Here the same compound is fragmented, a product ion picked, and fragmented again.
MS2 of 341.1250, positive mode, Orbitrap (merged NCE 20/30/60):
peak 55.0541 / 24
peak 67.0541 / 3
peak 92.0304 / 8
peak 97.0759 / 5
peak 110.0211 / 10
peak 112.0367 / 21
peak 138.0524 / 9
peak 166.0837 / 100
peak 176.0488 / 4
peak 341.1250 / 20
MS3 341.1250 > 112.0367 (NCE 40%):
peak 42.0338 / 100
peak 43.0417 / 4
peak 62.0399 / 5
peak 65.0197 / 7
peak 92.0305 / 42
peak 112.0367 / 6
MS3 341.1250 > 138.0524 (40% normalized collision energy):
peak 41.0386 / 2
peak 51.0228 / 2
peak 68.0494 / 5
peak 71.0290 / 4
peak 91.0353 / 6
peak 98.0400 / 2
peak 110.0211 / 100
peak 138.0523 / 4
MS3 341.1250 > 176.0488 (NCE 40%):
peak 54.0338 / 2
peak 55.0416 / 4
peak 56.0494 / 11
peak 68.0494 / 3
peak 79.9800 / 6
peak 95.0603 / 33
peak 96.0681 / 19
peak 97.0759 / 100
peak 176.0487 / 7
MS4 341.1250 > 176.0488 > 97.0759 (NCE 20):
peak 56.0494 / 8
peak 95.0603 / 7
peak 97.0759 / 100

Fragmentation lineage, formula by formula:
C12H20F3N4O2S+ -(C9H15N3O2S)-> C3H5F3N+
C12H20F3N4O2S+ -(C7H13N3O2S)-> C5H7F3N+
C12H20F3N4O2S+ -(C7H10F3N)-> C5H10N3O2S+ -(HNO2S)-> C5H9N2+
{"adduct": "[M+H]+", "formula": "C12H19F3N4O2S", "smiles": "Cc1cnn(C)c1S(=O)(=O)NC1CCN(CC(F)(F)F)CC1"}
